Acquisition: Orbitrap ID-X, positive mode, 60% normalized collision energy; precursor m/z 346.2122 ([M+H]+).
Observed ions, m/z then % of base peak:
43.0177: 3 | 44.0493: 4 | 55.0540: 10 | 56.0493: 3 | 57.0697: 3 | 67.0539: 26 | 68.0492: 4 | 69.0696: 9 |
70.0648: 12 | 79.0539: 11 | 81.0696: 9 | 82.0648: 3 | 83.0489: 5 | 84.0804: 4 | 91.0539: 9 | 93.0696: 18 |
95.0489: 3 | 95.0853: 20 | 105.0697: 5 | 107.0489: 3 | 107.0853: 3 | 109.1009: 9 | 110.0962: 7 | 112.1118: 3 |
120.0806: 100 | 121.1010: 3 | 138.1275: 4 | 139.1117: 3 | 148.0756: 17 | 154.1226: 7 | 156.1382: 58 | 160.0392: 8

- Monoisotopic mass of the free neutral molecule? 345.2052
- How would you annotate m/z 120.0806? C8H10N+
- What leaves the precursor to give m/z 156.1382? C10H10N2O2
- Neutral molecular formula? C19H27N3O3
- Functional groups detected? amide, urea, benzene ring, pyrrolidine
- Resolved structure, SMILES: CNC(=O)c1ccc(CNC(=O)N2CCC(C3CCOCC3)C2)cc1
